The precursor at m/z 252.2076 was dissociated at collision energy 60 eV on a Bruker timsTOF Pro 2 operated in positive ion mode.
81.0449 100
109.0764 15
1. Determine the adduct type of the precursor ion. [M+H]+
2. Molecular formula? C14H25N3O
3. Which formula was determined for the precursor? C14H26N3O+
4. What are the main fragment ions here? 109.0764 C6H9N2+, 81.0449 C4H5N2+
5. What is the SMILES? C1COC(C(C)C)C1CNCc1cnn(CC)c1
